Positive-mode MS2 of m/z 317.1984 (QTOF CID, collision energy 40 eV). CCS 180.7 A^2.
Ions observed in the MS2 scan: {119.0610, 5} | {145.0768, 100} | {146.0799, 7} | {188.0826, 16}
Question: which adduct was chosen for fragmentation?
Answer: [M+H]+
Question: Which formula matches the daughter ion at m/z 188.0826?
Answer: C10H10N3O+
Question: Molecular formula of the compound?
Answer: C17H24N4O2
Question: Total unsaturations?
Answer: 8
Question: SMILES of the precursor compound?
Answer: c1cc2nc(CNC(=O)N3CC(C)OC(C)(C)C3)cn2cc1C
